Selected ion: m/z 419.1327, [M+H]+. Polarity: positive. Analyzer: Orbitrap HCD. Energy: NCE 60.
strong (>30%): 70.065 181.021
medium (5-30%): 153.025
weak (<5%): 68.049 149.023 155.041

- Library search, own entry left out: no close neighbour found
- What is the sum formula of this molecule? C20H17F3N4O3
- Can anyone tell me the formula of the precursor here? C20H18F3N4O3+
- Top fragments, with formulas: 181.021 C8H3F2N2O+; 153.025 C7H3F2N2+; 70.065 C4H8N+
- Annotated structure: c1c(F)ccc(-c2noc(C3CCCN3C(=O)Nc3ccc(OC)c(F)c3)n2)c1F
- Which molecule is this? 2-[3-(2,4-difluorophenyl)-1,2,4-oxadiazol-5-yl]-N-(3-fluoro-4-methoxyphenyl)pyrrolidine-1-carboxamide
